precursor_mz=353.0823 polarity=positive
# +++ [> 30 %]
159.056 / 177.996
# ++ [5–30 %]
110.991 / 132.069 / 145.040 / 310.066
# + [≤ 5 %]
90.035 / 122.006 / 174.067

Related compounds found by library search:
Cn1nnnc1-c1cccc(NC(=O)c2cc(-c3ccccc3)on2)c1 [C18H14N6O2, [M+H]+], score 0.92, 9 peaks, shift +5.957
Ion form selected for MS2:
[M+H]+
Neutral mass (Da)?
352.0742
Possible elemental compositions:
C12H14F6O5 (+1.4 ppm), C21H17FS2 (-1.6 ppm), C16H12N6O2S (+2.2 ppm), C15H13F5O4 (+4.6 ppm); 135 CHNOPSFCl formulas within 10 ppm
Which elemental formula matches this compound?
C16H12N6O2S
Peak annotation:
177.996 C8H4NO2S+, 159.056 C9H7N2O+, 122.006 C6H4NS+
Enter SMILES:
Cn1nnnc1-c1cccc(NC(=O)c2cc(-c3cccs3)on2)c1
Which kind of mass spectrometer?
Bruker timsTOF Pro 2
Collision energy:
40 eV
Collision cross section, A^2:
189.5
